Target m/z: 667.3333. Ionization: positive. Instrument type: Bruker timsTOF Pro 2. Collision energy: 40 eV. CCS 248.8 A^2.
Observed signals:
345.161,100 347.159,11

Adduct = [2M+Na]+
Neutral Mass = 322.1715
Formula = C17H26N2O2S
Rdbe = 6
